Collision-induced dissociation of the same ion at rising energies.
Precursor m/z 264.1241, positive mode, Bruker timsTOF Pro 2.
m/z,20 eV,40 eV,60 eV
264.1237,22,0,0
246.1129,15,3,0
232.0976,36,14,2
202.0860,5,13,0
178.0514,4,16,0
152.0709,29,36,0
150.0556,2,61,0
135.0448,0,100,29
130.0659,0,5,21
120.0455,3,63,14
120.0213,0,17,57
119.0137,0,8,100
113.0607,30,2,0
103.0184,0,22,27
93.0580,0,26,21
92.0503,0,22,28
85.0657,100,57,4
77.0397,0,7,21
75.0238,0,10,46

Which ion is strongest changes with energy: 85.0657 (C5H9O+) at the low end, 119.0137 (C7H3O2+) at the high end.
- Precursor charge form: [M+H]+
- Which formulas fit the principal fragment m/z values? 246.1129 C14H16NO3+, 232.0976 C13H14NO3+, 202.0860 C12H12NO2+, 178.0514 C9H8NO3+, 152.0709 C8H10NO2+, 150.0556 C8H8NO2+, 135.0448 C8H7O2+, 130.0659 C9H8N+
- Formula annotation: C14H17NO4
- Record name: methyl 3-(oxane-4-amido)benzoate
- Suggested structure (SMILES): COC(=O)c1cccc(NC(=O)C2CCOCC2)c1
